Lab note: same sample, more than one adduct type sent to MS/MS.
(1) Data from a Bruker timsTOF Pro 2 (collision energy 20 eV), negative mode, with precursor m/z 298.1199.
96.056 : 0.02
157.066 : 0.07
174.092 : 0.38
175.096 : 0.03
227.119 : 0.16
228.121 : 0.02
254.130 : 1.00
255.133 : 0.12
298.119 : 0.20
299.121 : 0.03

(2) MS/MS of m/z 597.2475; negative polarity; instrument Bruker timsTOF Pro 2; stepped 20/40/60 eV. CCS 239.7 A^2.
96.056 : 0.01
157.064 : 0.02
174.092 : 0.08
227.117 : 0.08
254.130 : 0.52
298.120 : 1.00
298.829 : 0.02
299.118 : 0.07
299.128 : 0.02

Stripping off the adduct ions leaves 299.1272 from 298.1199 as [M-H]-; 299.1274 from 597.2475 as [2M-H]-.
formula: C16H17N3O3
fragments: from the [M-H]- precursor, 254.130 C15H16N3O-; 174.092 C11H12NO-; 157.066 C11H9O-
smiles: O=C(O)Cn1cc(NC(=O)CC2CCc3ccccc32)cn1
